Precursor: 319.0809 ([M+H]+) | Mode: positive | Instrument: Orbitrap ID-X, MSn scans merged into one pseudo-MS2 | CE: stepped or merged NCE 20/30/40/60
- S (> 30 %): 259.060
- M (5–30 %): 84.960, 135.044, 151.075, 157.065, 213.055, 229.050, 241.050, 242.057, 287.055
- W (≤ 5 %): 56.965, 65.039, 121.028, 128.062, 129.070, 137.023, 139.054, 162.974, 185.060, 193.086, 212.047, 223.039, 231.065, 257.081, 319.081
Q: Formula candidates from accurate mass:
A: C10H21ClFN2O2PS (+0.7 ppm), C16H14O7 (-1.0 ppm), C10H23O5PS2 (+3.7 ppm); 42 CHNOPSFCl formulas within 5 ppm
Q: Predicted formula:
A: C16H14O7
Q: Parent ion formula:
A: C16H15O7+
Q: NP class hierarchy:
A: Polyketides; Xanthones; Methyl xanthones
Q: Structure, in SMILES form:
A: COC(=O)C1c2c(oc3cc(CO)cc(O)c3c2=O)C=CC1O
Q: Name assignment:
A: AGI-B4
Q: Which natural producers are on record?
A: Aspergillus sydowii
